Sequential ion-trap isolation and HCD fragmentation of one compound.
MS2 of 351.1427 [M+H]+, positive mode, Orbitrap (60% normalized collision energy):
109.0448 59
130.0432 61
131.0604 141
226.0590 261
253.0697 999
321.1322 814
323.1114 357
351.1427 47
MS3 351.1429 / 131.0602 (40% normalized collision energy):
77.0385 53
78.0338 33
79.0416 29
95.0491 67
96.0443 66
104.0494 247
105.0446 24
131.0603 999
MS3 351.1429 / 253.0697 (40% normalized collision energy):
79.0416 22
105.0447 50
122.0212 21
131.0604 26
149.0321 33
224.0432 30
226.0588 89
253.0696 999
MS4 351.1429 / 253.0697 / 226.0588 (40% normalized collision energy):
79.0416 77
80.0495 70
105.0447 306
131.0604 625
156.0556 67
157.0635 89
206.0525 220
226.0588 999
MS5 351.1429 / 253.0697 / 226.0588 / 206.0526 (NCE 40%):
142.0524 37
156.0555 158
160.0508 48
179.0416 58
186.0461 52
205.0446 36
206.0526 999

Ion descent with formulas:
C17H18F3N4O+, minus C6H10O gives C11H8F3N4+, minus CHN gives C10H7F3N3+, minus FH gives C10H6F2N3+
Formula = C17H17F3N4O
Smiles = FC(F)(F)c1cc(N2CCC3(CCO3)CC2)nc(-c2ccncc2)n1
